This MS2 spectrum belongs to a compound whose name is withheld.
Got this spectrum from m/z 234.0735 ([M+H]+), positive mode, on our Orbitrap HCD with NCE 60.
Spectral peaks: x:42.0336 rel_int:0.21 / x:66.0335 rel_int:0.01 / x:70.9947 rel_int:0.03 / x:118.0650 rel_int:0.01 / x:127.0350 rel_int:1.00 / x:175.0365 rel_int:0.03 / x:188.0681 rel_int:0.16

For [M+H]+ the neutral molecule weighs 234.0735 - 1.0073 = 233.0662.
Q: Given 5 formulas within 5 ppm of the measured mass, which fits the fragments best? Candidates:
C8H7N7O2 +0.4 ppm, 29%
C10H10F3NO2 -0.6 ppm, 98%
C8H15N3OS2 +2.4 ppm, 19%
C5H11ClF3N5 +3.1 ppm, 86%
C13H9F2NO +4.3 ppm, 85%
Fragment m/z 188.0681 (C9H9F3N+) is derivable from C10H10F3NO2 only; C5H11ClF3N5 lacks the atoms for it.
Top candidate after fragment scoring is C10H10F3NO2 at -0.6 ppm with RDBE 5.
Proposed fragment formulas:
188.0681 C9H9F3N+, loss of formic acid (or H2O + CO) (CH2O2)
175.0365 C8H6F3O+, loss of C2H5NO
127.0350 C7H5F2+, loss of C3H6FNO2
42.0336 C2H4N+, loss of C8H7F3O2
Compound: CNC(C(=O)O)c1ccc(C(F)(F)F)cc1; Formula: C10H10F3NO2
